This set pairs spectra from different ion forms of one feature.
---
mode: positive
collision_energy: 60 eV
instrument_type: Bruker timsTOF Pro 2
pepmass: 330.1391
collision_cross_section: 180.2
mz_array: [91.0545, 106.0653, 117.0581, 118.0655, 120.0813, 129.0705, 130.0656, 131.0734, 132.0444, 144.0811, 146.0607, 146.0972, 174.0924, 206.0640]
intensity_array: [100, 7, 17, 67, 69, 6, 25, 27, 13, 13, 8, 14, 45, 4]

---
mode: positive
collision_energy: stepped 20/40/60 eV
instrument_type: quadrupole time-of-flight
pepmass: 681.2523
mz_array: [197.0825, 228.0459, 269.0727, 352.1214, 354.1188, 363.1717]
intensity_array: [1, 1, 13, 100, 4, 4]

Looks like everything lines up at 329.1318 from 330.1391 as [M+H]+, 329.1315 from 681.2523 as [2M+Na]+ neutral.
Provide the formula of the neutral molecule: C16H19N5OS
MS2 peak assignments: from the [M+H]+ precursor, 174.0924 C11H12NO+; 131.0734 C9H9N+; 120.0813 C8H10N+; 118.0655 C8H8N+; 91.0545 C7H7+
2D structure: Cc1ccc(N2CCC(SCc3nnnn3C3CC3)C2=O)cc1
